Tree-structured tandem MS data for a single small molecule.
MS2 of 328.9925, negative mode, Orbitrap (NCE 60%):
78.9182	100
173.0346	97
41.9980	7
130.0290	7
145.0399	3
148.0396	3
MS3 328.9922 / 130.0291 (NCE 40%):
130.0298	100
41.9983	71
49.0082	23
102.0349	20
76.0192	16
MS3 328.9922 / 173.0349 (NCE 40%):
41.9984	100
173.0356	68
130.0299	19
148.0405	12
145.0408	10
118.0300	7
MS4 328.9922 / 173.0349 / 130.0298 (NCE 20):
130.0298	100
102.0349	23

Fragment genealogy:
C15H10BrN2O2-, minus C7H6BrNO gives C8H4NO-
C15H10BrN2O2-, minus C6H5Br gives C9H5N2O2-, minus CHNO gives C8H4NO-
Q: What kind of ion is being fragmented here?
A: [M-H]-
Q: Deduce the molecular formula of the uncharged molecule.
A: C15H11BrN2O2
Q: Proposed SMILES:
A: O=C1Cc2cc(NC(=O)c3ccc(Br)cc3)ccc2N1
Q: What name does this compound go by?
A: 4-bromo-N-(2-oxoindolin-5-yl)benzamide
